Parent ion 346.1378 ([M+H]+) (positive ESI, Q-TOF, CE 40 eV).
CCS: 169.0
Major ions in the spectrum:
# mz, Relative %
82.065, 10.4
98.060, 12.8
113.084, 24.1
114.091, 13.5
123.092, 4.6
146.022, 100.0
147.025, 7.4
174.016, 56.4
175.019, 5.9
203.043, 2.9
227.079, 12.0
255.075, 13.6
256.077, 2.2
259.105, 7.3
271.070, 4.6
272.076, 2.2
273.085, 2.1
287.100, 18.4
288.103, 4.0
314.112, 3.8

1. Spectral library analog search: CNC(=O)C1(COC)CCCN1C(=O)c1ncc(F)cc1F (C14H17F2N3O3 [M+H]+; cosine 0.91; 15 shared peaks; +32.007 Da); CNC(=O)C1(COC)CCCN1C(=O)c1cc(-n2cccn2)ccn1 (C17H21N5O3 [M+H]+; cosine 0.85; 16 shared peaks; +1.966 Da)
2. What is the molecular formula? C15H18F3N3O3
3. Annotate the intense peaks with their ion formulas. 287.100 C13H14F3N2O2+, 255.075 C12H10F3N2O+, 227.079 C11H10F3N2+, 174.016 C7H3F3NO+, 146.022 C6H3F3N+, 114.091 C6H12NO+, 113.084 C6H11NO+, 98.060 C5H8NO+
4. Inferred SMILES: CNC(=O)C1(COC)CCCN1C(=O)c1ncccc1C(F)(F)F
